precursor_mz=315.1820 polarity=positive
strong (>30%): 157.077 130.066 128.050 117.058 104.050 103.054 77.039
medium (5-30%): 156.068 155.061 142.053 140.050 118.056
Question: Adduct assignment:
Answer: [M+H]+
Question: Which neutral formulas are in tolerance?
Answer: C10H22N10S (-0.8 ppm), C17H22N4O2 (+1.4 ppm), C17H30OS2 (+2.9 ppm), C15H21F3N4 (+9.2 ppm); 28 CHNOPSFCl formulas within 10 ppm
Question: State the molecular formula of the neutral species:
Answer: C17H22N4O2
Question: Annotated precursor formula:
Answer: C17H23N4O2+
Question: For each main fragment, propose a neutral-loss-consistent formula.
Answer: 157.077 C10H9N2+, 156.068 C10H8N2+, 142.053 C9H6N2+, 128.050 C9H6N+, 77.039 C6H5+
Question: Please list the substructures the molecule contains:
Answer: amide, methoxy, tertiary amine, benzene ring, pyrrolidine, pyrazole
Question: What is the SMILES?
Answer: O=C(N)C1(COC)CCCN1Cc1cnn(-c2ccccc2)c1
Question: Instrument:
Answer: Bruker timsTOF Pro 2
Question: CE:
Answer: 60 eV
Question: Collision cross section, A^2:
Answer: 178.6
